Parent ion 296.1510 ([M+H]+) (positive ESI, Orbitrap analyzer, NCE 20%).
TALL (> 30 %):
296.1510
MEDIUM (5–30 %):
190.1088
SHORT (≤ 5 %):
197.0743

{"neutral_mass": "295.1433", "candidate_formulas": "C16H17N5O (+1.4 ppm), C8H21N7O3S (+3.6 ppm), C14H22N3O2P (-4.2 ppm); 10 CHNOPSFCl formulas within 5 ppm", "formula": "C16H17N5O", "smiles": "CC1(C)CN(c2ncnc3[nH]ncc23)Cc2ccccc2O1"}
